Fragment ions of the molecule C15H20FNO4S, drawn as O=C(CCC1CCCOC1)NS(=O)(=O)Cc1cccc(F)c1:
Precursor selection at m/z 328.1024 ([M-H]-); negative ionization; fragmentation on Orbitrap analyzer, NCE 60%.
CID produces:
intense (>30%): [41.9981]
moderate (5-30%): [95.0298 78.9855]
faint (<5%): [79.9569 77.9651 78.9730]
